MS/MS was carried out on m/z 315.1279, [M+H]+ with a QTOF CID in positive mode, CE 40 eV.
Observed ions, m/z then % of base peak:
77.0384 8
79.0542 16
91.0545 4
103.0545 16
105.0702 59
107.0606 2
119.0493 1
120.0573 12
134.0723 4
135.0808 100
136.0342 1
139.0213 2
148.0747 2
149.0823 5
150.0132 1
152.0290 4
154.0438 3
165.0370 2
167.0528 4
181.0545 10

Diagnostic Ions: 91.0545 = benzyl/tropylium; 77.0384 = phenyl
Formula: C16H18N4OS
Rdbe: 10
Groups: methoxy, thioether, benzene ring, pyrimidine
Smiles: COc1ccc(CCSc2nc3nc(C)cc(C)n3n2)cc1
